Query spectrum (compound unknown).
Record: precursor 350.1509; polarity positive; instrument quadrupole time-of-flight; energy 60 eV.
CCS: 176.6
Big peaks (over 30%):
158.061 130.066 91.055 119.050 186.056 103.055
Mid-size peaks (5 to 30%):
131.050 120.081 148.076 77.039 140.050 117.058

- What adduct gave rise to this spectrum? [M+H]+
- MolecularFormula: C20H19N3O3
- SMILES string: CNC(=O)c1cccc(CNC(=O)c2ccc(-c3ccco3)nc2C)c1
